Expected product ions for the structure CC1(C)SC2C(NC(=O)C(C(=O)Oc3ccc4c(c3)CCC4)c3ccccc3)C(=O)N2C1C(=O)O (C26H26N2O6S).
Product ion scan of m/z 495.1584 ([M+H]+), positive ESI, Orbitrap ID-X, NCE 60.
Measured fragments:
strong (>30%): 87.0260 [C4H7S+] 114.0369 [C5H8NS+] 118.0649 [C8H8N+] 128.0526 [C6H10NS+] 156.0680 157.0759 [C10H9N2+] 160.0426 [C6H10NO2S+]
medium (5-30%): 58.9947 [C2H3S+] 91.0539 [C7H7+] 100.0390 [C4H6NO2+] 130.0649 [C9H8N+] 146.0600 [C9H8NO+] 174.0553 [C10H8NO2+] 187.0327 [C10H7N2S+] 189.0482 [C10H9N2S+] 201.0661 [C11H9N2O2+]
